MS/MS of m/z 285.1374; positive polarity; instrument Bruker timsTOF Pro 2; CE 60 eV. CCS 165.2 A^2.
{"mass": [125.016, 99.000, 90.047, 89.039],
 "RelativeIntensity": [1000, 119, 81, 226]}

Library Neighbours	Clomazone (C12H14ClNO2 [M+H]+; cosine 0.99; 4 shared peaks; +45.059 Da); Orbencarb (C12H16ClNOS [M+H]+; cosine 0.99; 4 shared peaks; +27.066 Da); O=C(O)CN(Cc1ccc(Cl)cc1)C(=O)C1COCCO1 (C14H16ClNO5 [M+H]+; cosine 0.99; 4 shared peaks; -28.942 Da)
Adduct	[M+H]+
Candidate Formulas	C10H14F2N8 (-2.9 ppm), C14H21ClN2O2 (+3.4 ppm), C7H18ClFN8O (+8.8 ppm); 26 CHNOPSFCl formulas within 10 ppm
Formula	C14H21ClN2O2
Rdbe	5
Smiles	CCN(Cc1ccccc1Cl)C(=O)CC(CN)CO
